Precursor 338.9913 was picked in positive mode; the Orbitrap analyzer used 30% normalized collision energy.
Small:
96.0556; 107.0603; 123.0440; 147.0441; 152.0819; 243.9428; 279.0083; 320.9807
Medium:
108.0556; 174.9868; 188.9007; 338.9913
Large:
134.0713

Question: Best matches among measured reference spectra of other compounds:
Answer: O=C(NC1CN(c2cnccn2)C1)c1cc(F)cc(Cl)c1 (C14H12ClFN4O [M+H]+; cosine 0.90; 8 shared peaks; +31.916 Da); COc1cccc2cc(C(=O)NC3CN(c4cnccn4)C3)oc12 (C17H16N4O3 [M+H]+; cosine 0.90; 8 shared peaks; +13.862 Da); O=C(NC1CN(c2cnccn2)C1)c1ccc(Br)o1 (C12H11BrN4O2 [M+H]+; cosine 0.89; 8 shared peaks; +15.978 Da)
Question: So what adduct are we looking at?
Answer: [M+H]+
Question: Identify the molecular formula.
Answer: C12H11BrN4OS
Question: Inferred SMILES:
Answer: O=C(NC1CN(c2cnccn2)C1)c1cc(Br)cs1
